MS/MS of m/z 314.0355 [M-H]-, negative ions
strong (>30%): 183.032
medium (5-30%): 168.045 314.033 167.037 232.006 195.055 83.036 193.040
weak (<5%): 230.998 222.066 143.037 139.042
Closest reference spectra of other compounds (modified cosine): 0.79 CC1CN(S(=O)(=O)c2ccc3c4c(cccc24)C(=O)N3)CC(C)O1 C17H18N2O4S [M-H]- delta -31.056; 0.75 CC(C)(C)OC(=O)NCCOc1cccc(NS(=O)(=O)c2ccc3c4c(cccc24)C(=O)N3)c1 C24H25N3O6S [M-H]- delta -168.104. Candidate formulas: C13H9N5O3S (+0.5 ppm), C11H11F2N5S2 (+1.2 ppm), C10H13ClF3N3OS (+2.5 ppm), C15H10ClF4N (-3.2 ppm), C11H16Cl2FNO4 (-4.0 ppm); 36 CHNOPSFCl formulas within 5 ppm. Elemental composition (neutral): C13H9N5O3S. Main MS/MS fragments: 168.045 C11H6NO-. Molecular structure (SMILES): O=C1Nc2ccc(S(=O)(=O)Nc3ncn[nH]3)c3cccc1c23. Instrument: Orbitrap ID-X, MSn scans merged into one pseudo-MS2. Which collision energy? NCE 20/30/40/60 merged.
